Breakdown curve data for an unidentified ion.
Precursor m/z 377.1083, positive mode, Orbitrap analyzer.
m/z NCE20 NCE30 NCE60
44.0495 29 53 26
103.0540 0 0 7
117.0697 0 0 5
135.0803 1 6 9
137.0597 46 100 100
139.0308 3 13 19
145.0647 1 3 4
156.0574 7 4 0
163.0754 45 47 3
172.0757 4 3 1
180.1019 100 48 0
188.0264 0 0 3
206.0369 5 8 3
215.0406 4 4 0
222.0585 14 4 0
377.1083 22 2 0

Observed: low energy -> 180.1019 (C10H14NO2+) base peak; high energy -> 137.0597 (C8H9O2+) base peak.
ADDUCT	[M+H]+
FORMULA	C19H21ClN2O2S
CLASS	Organoheterocyclic compounds > Benzazepines
SMILES	Oc1cc2c(cc1O)CN(C(=S)NCCc1ccc(Cl)cc1)CCC2
NAME	TO0A0464
